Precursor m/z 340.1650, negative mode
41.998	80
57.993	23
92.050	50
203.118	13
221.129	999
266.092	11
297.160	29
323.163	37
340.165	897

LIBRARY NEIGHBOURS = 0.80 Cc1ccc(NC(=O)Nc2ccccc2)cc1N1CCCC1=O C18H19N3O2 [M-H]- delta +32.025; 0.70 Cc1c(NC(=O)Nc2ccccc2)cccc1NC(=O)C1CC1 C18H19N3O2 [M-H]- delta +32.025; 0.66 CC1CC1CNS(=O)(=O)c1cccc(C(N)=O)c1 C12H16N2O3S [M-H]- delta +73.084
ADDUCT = [M-H]-
NEUTRAL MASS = 341.1739
CANDIDATE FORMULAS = C17H22F3N3O (+2.3 ppm), C7H20F5N9O (+3.5 ppm), C19H23N3O3 (-4.9 ppm); 21 CHNOPSFCl formulas within 5 ppm
FORMULA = C19H23N3O3
CLASS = N-phenylureas
SMILES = CCCCN(Cc1ccc(C(=O)NO)cc1)C(=O)Nc1ccccc1
NAME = Nexturastat A
INSTRUMENT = Orbitrap ID-X
COLLISION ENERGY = NCE 20
